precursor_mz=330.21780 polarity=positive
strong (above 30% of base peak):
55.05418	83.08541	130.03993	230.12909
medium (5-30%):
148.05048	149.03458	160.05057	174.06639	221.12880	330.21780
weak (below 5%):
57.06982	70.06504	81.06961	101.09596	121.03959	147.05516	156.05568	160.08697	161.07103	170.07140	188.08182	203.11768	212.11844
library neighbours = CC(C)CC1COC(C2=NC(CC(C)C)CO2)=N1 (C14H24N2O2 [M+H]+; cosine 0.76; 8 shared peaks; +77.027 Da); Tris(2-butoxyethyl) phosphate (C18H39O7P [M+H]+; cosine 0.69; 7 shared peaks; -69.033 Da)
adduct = [M+H]+
candidate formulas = C10H29FN7O2P (+0.3 ppm), C11H29ClFN7O (-0.3 ppm), C19H27N3O2 (+0.6 ppm), C9H25F2N9O2 (+1.8 ppm); 13 CHNOPSFCl formulas within 5 ppm
formula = C19H27N3O2
fragments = 230.12909 C13H16N3O+, 188.08182 C10H10N3O+, 174.06639 C9H8N3O+, 160.05057 C8H6N3O+, 148.05048 C7H6N3O+, 130.03993 C7H4N3+, 83.08541 C6H11+, 55.05418 C4H7+
name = 2,6-Bis((R)-4-isobutyl-4,5-dihydrooxazol-2-yl)pyridine
smiles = CC(C)CC1COC(c2cccc(C3=NC(CC(C)C)CO3)n2)=N1
instrument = Orbitrap ID-X
collision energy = 45% (normalized)
